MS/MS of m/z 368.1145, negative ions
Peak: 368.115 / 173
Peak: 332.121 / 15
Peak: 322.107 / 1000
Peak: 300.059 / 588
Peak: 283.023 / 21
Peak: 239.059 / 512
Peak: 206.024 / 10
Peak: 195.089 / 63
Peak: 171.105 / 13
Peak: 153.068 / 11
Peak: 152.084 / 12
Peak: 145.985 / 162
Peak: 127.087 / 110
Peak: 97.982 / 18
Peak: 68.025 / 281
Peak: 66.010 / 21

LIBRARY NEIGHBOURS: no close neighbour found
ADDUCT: [M+HCOO]-
NEUTRAL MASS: 323.1149
FORMULA: C14H18ClN5O2
FRAGMENTS: 322.107 C14H17ClN5O2-; 239.059 C11H12ClN2O2-; 68.025 C2H2N3-
SMILES: Cn1cc(Cl)cc1C(=O)N1CCCC(O)(Cn2ccnn2)C1
INSTRUMENT: Bruker timsTOF Pro 2
COLLISION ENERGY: stepped 20/40/60 eV
CCS: 178.9
